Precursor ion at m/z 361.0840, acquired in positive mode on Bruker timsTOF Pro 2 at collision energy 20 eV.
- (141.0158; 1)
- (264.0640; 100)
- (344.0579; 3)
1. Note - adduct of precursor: [M+NH4]+
2. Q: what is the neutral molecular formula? C15H12F3NO3S
3. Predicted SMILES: CS(=O)(=O)Cc1ccc(NC(=O)c2cccc(F)c2F)cc1F
4. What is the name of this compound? 2,3-difluoro-N-[3-fluoro-4-(methanesulfonylmethyl)phenyl]benzamide
